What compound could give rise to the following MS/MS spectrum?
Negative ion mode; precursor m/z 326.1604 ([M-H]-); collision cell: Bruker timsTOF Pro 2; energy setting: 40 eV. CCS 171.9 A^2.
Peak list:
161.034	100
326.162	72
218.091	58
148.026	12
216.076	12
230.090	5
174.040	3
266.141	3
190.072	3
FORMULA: C15H20F3N5
NAME: 1-[(1-ethyl-1H-pyrazol-4-yl)methyl]-3-[5-(trifluoromethyl)-1H-imidazol-2-yl]piperidine
SMILES: CCn1cc(CN2CCCC(c3ncc(C(F)(F)F)[nH]3)C2)cn1
